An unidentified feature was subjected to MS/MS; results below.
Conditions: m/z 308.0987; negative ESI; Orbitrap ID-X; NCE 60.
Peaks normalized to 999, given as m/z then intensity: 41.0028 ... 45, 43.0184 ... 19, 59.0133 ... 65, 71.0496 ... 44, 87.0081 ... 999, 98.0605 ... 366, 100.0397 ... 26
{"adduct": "[M-H]-", "precursor_ion": "C11H18NO9-", "fragments": "98.0605 C5H8NO-; 87.0081 C3H3O3-; 71.0496 C4H7O-; 59.0133 C2H3O2-; 41.0028 C2HO-", "formula": "C11H19NO9", "np_class": "Carbohydrates / Aminosugars and aminoglycosides / Aminosugars", "name": "N-acetylneuraminic acid", "smiles": "CC(=O)NC1C(O)CC(O)(C(=O)O)OC1C(O)C(O)CO"}
